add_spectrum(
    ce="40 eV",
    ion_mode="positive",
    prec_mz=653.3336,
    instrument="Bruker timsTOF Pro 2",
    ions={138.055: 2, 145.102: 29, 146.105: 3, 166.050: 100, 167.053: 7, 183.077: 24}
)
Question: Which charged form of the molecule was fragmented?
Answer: [2M+H]+
Question: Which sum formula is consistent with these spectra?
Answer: C19H22N2O3
Question: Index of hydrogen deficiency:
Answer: 10
Question: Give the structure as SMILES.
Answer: Cc1cc(O)cc(=O)n1CC(=O)NC1(C)CCCc2ccccc21
